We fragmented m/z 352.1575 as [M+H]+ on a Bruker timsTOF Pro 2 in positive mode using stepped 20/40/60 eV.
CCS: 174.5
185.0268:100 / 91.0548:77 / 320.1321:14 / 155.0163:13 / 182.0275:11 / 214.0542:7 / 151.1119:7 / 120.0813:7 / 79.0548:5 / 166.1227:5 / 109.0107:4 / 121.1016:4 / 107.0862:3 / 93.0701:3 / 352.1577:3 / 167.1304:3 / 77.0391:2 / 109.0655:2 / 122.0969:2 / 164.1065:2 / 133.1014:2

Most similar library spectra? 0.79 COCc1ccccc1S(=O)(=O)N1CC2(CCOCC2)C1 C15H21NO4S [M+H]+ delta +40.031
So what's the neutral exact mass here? 351.1504
Candidate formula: C18H25NO4S
Identify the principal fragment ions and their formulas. 320.1321 C17H22NO3S+; 185.0268 C8H9O3S+; 91.0548 C7H7+
Parent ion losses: CH4O (methanol) to 320.1321
Notable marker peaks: 91.0548 = benzyl/tropylium
Anyone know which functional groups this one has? methoxy, sulfonamide, benzene ring
Can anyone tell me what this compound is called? 1-cyclopropyl-2-[2-(methoxymethyl)benzenesulfonyl]-7-oxa-2-azaspiro[3.5]nonane
Deduced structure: COCc1ccccc1S(=O)(=O)N1CC2(CCOCC2)C1C1CC1
